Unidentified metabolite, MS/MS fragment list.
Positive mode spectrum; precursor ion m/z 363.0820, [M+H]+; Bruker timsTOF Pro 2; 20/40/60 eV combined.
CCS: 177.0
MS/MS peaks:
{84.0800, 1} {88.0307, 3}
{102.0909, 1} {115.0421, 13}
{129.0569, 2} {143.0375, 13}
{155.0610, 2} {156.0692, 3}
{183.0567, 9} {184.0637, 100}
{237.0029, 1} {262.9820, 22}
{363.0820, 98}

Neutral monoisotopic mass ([M+H]+): 363.0820 - 1.0073 = 362.0747 Da
Elemental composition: C16H19BrN4O, +1.4 ppm, RDBE 9.
The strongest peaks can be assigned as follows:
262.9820 C11H8BrN2O+, loss of C5H12N2
184.0637 C11H8N2O+, loss of C5H12BrN2
183.0567 C11H7N2O+, loss of C5H13BrN2
Which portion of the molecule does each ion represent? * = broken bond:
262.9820 *C(=O)c1cc(C)n(-c2ccc(Br)cc2)n1
184.0637 *C(=O)c1cc(C)n(-c2ccc(*)cc2)n1
183.0567 *C(=O)c1cc(C)n(-c2ccc(*)cc2)n1
Which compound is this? 1-{1-[1-(4-bromophenyl)-5-methyl-1H-pyrazole-3-carbonyl]pyrrolidin-3-yl}methanamine, C16H19BrN4O, SMILES Cc1cc(C(=O)N2CCC(CN)C2)nn1-c1ccc(Br)cc1.
